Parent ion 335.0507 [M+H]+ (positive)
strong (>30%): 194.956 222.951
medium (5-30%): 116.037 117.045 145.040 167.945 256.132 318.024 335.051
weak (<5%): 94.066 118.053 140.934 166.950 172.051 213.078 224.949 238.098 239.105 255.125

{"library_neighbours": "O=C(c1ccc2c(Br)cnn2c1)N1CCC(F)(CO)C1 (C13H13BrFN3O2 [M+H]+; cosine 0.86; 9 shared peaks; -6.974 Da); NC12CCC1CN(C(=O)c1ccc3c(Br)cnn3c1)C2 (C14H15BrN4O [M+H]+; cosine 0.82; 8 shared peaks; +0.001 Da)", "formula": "C14H15BrN4O", "precursor_ion": "C14H16BrN4O+", "groups": "amide; primary amine; pyridine; pyrrolidine; pyrazole; aryl bromide", "smiles": "NC12CCC1CN(C(=O)c1cccn3ncc(Br)c13)C2", "name": "rac-(1R,5S)-3-{3-bromopyrazolo[1,5-a]pyridine-4-carbonyl}-3-azabicyclo[3.2.0]heptan-1-amine", "instrument": "Bruker timsTOF Pro 2", "collision_energy": "20/40/60 eV combined", "ccs": "164.2"}
